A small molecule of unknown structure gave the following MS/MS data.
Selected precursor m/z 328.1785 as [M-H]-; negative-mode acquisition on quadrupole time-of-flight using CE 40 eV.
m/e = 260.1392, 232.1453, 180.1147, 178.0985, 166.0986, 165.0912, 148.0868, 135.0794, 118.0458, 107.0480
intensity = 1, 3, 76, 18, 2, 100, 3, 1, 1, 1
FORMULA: C17H23N5O2
SMILES: C#CCCC1(CCC(=O)Nc2cc(C3CCCOC3)nn2C)N=N1
